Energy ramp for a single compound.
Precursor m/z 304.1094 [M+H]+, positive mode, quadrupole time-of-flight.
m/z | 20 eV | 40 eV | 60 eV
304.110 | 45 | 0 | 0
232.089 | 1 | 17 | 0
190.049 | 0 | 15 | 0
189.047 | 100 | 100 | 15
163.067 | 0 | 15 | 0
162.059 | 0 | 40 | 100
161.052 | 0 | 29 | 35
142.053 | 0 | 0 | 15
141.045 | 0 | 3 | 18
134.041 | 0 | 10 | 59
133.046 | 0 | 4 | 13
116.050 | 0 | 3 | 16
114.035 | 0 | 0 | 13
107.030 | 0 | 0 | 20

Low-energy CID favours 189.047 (C10H6FN2O+), whereas high-energy CID favours 162.059 (C9H7FN2+).
- Key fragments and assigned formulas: 232.089 C12H11FN3O+, 189.047 C10H6FN2O+, 163.067 C9H8FN2+, 162.059 C9H7FN2+, 161.052 C9H6FN2+, 142.053 C9H6N2+, 141.045 C9H5N2+, 107.030 C7H4F+
- Which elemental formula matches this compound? C15H14FN3O3
- Tentative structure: c1(C(=O)NC2(C(=O)O)CCC2)ccc(-n2cccn2)c(F)c1
